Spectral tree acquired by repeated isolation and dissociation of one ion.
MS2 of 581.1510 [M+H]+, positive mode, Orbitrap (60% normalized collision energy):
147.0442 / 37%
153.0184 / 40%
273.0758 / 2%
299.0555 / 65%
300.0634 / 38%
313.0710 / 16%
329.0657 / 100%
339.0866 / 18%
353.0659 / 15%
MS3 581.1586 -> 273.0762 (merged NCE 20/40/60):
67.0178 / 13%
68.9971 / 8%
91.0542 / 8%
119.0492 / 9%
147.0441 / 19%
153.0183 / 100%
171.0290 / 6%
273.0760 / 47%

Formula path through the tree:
C26H29O15+ -(C11H16O10)-> C15H13O5+
Determine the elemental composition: C26H28O15. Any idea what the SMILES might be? O=c1cc(-c2ccc(O)c(O)c2)oc2c(C3OC(CO)C(O)C(O)C3OC3OCC(O)C(O)C3O)c(O)cc(O)c12. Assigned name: 2''-O-beta-D-Xylopyranosylorientin.
